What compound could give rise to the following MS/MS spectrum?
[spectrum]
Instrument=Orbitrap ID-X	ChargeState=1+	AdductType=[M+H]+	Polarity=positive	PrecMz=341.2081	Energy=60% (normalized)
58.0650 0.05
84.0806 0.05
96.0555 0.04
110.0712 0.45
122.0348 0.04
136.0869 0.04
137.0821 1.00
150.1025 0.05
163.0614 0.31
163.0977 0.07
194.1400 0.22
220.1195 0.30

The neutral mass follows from [M+H]+ as 341.2081 - 1.0073 = 340.2008 Da.
Neutral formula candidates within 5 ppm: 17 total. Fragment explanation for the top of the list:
C18H32N2S2 +0.4 ppm, 27%
C18H24N6O -1.0 ppm, 100%
C10H26ClFN10 -1.8 ppm, 27%
C15H33FN2OS2 -3.0 ppm, 27%
C15H25FN6O2 -4.3 ppm, 100%
Rather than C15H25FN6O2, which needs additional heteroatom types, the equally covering C18H24N6O is selected (-1.0 ppm, RDBE 10).
Subformula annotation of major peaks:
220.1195 C10H14N5O+, loss of C8H11N
194.1400 C9H16N5+, loss of C9H9NO
163.0977 C8H11N4+, loss of C10H14N2O
163.0614 C7H7N4O+, loss of C11H18N2
150.1025 C8H12N3+, loss of C10H13N3O
137.0821 C6H9N4+, loss of C12H16N2O
84.0806 C5H10N+, loss of C13H15N5O
Cleaved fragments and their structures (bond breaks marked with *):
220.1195 *C(=O)Nc1cc(N2CCN(C)CC2)ncn1
194.1400 *Nc1cc(N2CCN(C)CC2)ncn1
163.0977 *c1cc(N2CCN(*)CC2)ncn1
84.0806 *CCN(C)CC*
The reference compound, N(C(=O)Nc1ccccc1CC)c1cc(N2CCN(C)CC2)ncn1, has the formula C18H24N6O.
